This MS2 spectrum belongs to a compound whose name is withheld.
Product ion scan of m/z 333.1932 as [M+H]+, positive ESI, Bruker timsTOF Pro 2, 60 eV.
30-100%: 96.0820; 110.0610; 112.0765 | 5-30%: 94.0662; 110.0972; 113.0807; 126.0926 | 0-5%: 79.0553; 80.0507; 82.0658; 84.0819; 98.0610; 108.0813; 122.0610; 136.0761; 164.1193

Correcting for [M+H]+, the parent compound comes out at 333.1932 - 1.0073 = 332.1859 Da.
Taking C17H24N4O3 from the 25 candidates at 10 ppm (+3.3 ppm error, RDBE 8).
Main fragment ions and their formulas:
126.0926 C7H12NO+, loss of C10H13N3O2
112.0765 C6H10NO+, loss of C11H15N3O2
110.0972 C7H12N+, loss of C10H13N3O3
110.0610 C6H8NO+, loss of C11H17N3O2
96.0820 C6H10N+, loss of C11H15N3O3
Substructure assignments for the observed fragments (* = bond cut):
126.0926 *CN1CCCC(O)(C*)C1
112.0765 *Cc1nc(C)c(C)o1
110.0610 *Cc1nc(C)c(C)o1
Answer: C17H24N4O3, Cc1nc(CN2CCCC(O)(Cc3nc(C4CC4)no3)C2)oc1C
